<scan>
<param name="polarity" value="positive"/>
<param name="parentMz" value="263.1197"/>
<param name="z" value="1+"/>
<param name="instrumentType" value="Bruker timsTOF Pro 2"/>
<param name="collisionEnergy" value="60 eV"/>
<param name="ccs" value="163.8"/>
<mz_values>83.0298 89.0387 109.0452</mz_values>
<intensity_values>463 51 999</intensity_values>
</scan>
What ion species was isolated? [M+H]+
Top-ranked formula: C14H15FN2O2
Structure, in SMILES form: CCCc1nc(C(=O)NCc2ccc(F)cc2)co1
Annotated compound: N-[(4-fluorophenyl)methyl]-2-propyl-1,3-oxazole-4-carboxamide
